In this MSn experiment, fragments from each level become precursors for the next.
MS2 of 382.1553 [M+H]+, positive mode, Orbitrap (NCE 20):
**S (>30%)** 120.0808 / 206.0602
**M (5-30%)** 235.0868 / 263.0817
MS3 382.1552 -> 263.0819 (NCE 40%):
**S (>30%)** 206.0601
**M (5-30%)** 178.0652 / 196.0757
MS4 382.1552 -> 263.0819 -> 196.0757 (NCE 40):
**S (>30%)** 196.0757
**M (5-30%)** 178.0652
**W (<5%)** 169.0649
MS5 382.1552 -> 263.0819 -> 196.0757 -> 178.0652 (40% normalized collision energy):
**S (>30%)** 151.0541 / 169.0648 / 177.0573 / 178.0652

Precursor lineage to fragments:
C24H20N3O2+ -(C8H9N)-> C16H11N2O2+ -(C3HNO)-> C13H10NO+ -(H2O)-> C13H8N+
1. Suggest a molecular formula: C24H19N3O2
2. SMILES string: c1cccc(-c2ccccc2C(=O)NCC(=O)N2CCc3ccccc32)c1C#N
